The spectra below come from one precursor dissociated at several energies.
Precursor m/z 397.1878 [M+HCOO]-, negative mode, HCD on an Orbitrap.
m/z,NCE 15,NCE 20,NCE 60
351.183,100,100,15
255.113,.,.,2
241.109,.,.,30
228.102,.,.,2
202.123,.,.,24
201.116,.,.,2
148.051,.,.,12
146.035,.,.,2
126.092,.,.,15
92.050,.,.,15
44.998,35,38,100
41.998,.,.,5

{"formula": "C20H24N4O2", "smiles": "O=C(Nc1cc2n(n1)CCC2)c1cccc(NC(=O)C2CCCCC2)c1"}
